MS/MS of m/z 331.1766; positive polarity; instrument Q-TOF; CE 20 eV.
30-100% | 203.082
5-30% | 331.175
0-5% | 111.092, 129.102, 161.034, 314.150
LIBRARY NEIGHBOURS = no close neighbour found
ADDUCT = [M+H]+
CANDIDATE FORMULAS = C17H22N4O3 (+0.4 ppm), C15H24F2N4S (+1.1 ppm), C10H22N10OS (-1.7 ppm), C12H25F3N4OS (-2.4 ppm); 41 CHNOPSFCl formulas within 10 ppm
FORMULA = C17H22N4O3
SMILES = CC(C)n1c(=O)[nH]c2ccc(C(=O)NC3CCC(C(N)=O)C3)cc21
